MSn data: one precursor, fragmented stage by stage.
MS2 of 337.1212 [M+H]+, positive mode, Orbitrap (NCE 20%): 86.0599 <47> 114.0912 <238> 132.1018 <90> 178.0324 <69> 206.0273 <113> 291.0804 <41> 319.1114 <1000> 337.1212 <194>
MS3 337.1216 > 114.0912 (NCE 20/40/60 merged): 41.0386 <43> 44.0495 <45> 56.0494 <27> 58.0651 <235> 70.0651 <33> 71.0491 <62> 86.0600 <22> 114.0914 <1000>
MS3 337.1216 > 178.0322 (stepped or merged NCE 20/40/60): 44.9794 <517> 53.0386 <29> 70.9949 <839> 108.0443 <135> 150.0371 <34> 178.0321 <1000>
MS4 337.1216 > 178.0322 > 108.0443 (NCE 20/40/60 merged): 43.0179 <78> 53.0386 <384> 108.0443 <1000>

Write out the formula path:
C16H21N2O4S+ -(C10H9NO3S)-> C6H12NO+
C16H21N2O4S+ -(C7H13NO3)-> C9H8NOS+ -(C3H2S)-> C6H6NO+
- what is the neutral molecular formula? C16H20N2O4S
- Write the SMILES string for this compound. Cc1ccc(-c2nc(CC(=O)N3CCOCC3CCO)cs2)o1
